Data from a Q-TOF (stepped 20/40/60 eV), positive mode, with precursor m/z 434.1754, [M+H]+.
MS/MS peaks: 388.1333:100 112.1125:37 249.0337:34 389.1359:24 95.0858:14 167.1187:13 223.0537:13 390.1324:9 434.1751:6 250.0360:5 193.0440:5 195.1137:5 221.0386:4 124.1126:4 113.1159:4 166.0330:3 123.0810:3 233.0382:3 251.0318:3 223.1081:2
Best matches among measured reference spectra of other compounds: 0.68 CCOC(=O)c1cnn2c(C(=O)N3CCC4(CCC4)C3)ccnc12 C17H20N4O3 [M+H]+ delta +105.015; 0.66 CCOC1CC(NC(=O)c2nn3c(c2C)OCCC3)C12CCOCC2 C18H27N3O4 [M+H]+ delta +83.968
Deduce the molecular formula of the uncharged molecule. C21H27N3O5S
Which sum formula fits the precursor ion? C21H28N3O5S+
SMILES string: s1c2c(c(C(=O)OCC)c1NC(=O)CN1C(=O)NC3(CCC(C)CC3)C1=O)CCC2
